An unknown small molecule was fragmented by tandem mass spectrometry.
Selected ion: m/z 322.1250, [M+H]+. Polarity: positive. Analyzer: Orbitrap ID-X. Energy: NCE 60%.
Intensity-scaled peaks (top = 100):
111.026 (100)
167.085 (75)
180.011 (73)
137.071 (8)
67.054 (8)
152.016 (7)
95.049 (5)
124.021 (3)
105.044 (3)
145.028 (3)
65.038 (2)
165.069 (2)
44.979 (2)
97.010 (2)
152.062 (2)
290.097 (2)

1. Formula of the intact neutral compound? C20H19NOS
2. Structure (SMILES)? O=C(Cc1ccc(-c2ccccc2)cc1)NCCc1cccs1
